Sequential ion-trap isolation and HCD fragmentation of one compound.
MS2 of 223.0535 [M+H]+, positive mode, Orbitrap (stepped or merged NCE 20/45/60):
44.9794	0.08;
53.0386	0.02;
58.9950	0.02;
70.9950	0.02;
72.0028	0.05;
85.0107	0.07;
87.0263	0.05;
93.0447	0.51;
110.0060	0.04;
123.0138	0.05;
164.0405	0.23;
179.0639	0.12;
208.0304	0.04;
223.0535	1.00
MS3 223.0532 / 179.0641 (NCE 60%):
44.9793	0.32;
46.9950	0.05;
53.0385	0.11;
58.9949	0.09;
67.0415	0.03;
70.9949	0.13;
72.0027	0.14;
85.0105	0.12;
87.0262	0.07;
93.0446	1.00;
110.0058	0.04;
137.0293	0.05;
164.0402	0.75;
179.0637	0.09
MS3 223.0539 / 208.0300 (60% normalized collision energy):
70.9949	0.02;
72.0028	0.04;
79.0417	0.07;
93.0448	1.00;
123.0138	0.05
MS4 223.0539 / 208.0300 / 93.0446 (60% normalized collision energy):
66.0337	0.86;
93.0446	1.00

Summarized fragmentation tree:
C10H11N2O2S+, minus CO2 gives C9H11N2S+
C10H11N2O2S+, minus CH3 gives C9H8N2O2S+
Which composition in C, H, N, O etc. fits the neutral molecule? C10H10N2O2S. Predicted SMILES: CCc1nc(-n2cccc2)sc1C(=O)O. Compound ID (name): 4-ethyl-2-(1H-pyrrol-1-yl)-1,3-thiazole-5-carboxylic acid.
